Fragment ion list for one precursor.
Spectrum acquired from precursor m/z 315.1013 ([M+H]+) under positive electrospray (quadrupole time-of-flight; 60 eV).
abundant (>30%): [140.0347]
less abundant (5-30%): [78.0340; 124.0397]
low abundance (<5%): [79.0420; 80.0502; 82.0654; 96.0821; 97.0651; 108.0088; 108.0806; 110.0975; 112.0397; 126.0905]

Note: [M+H]+ assumed; M = 315.1013 - 1.0073 = 314.0940 Da.
Mass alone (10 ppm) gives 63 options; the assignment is C13H18N2O5S, error +1.2 ppm, RDBE 6.
Assigned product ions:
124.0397 C6H6NO2+, loss of C7H13NO3S
80.0502 C5H6N+, loss of C8H13NO5S
79.0420 C5H5N+, loss of C8H14NO5S
78.0340 C5H4N+, loss of C8H15NO5S
Output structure O1CCC2(CCN(S(=O)(=O)c3cc(C(=O)O)n(C)c3)C2)C1, formula C13H18N2O5S.
Stereochemistry: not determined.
